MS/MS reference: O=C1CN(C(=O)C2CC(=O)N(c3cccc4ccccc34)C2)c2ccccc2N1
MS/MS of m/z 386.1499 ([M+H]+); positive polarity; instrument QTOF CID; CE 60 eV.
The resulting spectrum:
+++ over 30% | 128.0633, 129.0708, 156.0818
++ 5 to 30% | 127.0553, 154.0663, 155.0733
+ up to 5% | 167.0747
Collision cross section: 190.8
